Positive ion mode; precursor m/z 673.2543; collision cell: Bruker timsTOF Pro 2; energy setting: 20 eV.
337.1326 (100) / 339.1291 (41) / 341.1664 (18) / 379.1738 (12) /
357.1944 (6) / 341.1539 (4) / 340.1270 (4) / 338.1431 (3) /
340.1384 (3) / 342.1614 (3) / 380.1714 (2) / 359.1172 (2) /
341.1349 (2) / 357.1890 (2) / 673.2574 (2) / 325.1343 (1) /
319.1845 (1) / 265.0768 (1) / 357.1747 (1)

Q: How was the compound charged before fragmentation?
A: [2M+H]+
Q: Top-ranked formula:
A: C17H21ClN2O3
